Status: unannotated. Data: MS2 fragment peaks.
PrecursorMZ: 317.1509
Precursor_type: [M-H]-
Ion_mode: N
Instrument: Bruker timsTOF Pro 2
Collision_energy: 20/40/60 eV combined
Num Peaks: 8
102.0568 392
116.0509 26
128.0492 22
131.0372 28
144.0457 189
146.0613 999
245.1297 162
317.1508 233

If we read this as [M-H]-, the neutral should be 317.1509 + 1.0073 = 318.1582 Da.
Mass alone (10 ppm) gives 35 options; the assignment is C17H22N2O4, error +0.7 ppm, RDBE 8.
Peak-by-peak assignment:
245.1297 C14H17N2O2-, loss of C3H4O2
146.0613 C9H8NO-, loss of C8H13NO3
144.0457 C9H6NO-, loss of C8H15NO3
102.0568 C4H8NO2-, loss of C13H13NO2
Fragment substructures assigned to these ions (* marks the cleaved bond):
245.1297 *N(C)C(=O)CCCN1C(=O)CCc2ccccc21
146.0613 *N1C(=O)CCc2ccccc21
144.0457 *N1C(=O)CCc2ccccc21
102.0568 *N(C)CCC(=O)O
So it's CN(CCC(=O)O)C(=O)CCCN1C(=O)CCc2ccccc21, which fits C17H22N2O4.
